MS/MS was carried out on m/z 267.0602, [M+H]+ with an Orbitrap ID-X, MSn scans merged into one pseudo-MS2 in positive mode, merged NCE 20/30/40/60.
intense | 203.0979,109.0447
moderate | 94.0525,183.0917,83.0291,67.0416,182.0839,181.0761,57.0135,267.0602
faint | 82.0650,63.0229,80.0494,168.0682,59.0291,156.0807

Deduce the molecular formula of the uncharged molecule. C12H11FN2O2S
Annotated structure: O=S(=O)(Cc1ccc(F)cc1)Nc1cccnc1
